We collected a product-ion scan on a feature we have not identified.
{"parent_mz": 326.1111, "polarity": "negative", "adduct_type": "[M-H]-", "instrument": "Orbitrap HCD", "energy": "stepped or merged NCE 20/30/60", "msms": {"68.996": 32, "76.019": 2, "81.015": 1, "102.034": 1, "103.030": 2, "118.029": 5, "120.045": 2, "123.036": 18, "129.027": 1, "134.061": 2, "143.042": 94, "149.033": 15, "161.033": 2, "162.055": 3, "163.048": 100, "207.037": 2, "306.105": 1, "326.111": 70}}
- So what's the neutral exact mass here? 327.1195
- Empirical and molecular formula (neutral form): C15H16F3N3O2
- Tentative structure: COc1ccc(CNC(=O)Cn2nc(C(F)(F)F)cc2C)cc1
